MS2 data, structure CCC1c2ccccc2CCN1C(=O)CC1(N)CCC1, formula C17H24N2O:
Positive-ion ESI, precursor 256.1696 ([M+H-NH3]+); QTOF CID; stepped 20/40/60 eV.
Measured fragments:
91.054 0.42 (C7H7+)
105.070 0.21 (C8H9+)
115.055 0.36 (C9H7+)
116.062 0.08 (C9H8+)
117.070 0.76 (C9H9+)
128.062 0.14 (C10H8+)
129.070 0.14 (C10H9+)
130.078 0.15 (C10H10+)
132.081 0.15 (C9H10N+)
143.086 0.10 (C11H11+)
145.102 0.57 (C11H13+)
160.113 0.12 (C11H14N+)
188.107 1.00 (C12H14NO+)
256.169 0.55 (C17H22NO+)
